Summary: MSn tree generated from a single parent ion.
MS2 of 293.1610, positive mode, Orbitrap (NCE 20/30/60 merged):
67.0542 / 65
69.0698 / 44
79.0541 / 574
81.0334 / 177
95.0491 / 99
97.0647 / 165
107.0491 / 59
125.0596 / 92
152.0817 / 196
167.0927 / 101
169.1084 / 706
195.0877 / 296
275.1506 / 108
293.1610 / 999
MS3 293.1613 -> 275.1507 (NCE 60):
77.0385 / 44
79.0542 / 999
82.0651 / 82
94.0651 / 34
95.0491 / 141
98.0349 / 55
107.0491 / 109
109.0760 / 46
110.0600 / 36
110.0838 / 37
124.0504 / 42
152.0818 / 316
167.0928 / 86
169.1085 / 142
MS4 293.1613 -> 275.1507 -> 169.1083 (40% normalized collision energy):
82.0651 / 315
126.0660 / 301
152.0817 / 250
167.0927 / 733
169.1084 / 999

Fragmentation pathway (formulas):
C14H21N4O3+ -(H2O)-> C14H19N4O2+ -(C7H6O)-> C7H13N4O+
Adduct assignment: [M+H]+. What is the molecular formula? C14H20N4O3. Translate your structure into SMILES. c1(=O)[nH]nc(C2CCN(C(=O)C3CC4CCC3O4)CC2)[nH]1.
